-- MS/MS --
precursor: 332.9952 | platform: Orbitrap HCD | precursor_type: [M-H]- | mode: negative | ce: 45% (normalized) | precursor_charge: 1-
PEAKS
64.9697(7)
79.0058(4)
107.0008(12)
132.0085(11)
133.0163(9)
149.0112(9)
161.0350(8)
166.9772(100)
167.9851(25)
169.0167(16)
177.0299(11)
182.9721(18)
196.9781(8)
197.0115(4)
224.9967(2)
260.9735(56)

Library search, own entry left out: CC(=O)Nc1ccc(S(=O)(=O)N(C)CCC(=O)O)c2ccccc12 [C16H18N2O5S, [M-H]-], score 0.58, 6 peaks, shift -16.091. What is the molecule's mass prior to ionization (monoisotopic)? 334.0026. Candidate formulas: C11H11ClN2O6S (-0.5 ppm), C10H8F5O5P (-1.4 ppm), C10H3FN8O3S (-2.4 ppm), C8H9ClF2N2O8 (+2.8 ppm), C18H7FN2S2 (-3.0 ppm); 57 CHNOPSFCl formulas within 5 ppm. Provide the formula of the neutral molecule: C11H11ClN2O6S. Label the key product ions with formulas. 260.9735 C8H6ClN2O4S-, 167.9851 C7H3ClNO2-, 132.0085 C7H2NO2-, 64.9697 HO2S-. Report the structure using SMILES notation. CN(CCC(=O)O)S(=O)(=O)c1cc2oc(=O)[nH]c2cc1Cl. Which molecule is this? 3-(N-methyl-5-chloro-2-oxo-2,3-dihydro-1,3-benzoxazole-6-sulfonamido)propanoic acid.
